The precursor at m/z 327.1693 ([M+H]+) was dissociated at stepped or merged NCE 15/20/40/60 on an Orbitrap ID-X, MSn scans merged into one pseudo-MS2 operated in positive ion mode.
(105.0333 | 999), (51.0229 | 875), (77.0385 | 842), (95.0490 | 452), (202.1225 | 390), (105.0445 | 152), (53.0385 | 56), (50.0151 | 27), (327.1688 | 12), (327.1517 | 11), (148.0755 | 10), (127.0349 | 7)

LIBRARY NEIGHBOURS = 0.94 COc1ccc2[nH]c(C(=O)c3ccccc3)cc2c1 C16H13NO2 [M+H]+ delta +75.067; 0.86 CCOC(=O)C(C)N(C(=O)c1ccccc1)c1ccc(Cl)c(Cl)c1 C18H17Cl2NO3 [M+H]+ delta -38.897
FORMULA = C19H22N2O3
FRAGMENTS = 105.0333 C7H5O+; 77.0385 C6H5+; 51.0229 C4H3+
SMILES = c1(OC)cccc(OCC2CCCN(C(=O)c3ccccc3)C2)n1
